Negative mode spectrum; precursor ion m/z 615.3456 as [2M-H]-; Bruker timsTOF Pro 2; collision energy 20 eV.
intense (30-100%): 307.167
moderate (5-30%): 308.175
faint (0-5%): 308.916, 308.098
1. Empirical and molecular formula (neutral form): C17H20N6
2. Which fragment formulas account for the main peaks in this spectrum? 307.167 C17H19N6-
